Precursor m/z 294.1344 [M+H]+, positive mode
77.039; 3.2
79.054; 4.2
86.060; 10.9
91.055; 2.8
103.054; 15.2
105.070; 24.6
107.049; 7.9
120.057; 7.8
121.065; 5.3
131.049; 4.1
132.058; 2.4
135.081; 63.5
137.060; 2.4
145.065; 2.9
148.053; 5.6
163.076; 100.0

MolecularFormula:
C15H19NO5
Write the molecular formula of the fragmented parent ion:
C15H20NO5+
m/z 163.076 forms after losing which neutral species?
C5H9NO3
Indicative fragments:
77.039 = phenyl
Please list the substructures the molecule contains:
carboxylic acid, amide, methoxy, benzene ring
SMILES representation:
COc1ccc2c(c1)CC(C(=O)NCC(C)C(=O)O)CO2
Known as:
3-[(6-methoxy-3,4-dihydro-2H-1-benzopyran-3-yl)formamido]-2-methylpropanoic acid
Instrument:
Bruker timsTOF Pro 2
Which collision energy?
40 eV
CCS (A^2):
166.1
